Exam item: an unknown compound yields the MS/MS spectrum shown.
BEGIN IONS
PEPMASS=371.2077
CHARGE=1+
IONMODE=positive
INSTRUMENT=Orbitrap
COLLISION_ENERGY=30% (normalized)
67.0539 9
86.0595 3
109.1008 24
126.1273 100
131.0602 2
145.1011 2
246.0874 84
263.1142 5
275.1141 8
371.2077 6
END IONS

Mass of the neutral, [M+H-H2O]+ basis: 371.2077 + 17.0033 = 388.2110 Da
A 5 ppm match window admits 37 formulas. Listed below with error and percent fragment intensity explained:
C20H28N4O4 -0.2 ppm, 100%
C18H30F2N4OS +0.4 ppm, 99%
C10H26F2N10O4 +0.9 ppm, 99%
C13H28N10O2S -1.9 ppm, 100%
C15H29ClN8O2 +2.0 ppm, 100%
Tie-break: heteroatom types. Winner C20H28N4O4 (-0.2 ppm, RDBE 9); runner-up C13H28N10O2S needs more element kinds.
Explained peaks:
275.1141 C13H15N4O3+, loss of C7H12
263.1142 C12H15N4O3+, loss of C8H12
246.0874 C12H12N3O3+, loss of C8H15N
126.1273 C8H16N+, loss of C12H11N3O3
109.1008 C8H13+, loss of C12H14N4O3
67.0539 C5H7+, loss of C15H20N4O3
Conclusion: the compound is c12ccc(NC(=O)NCC3(O)CCCCCC3)cc1oc(N1CCOCC1)n2, formula C20H28N4O4.
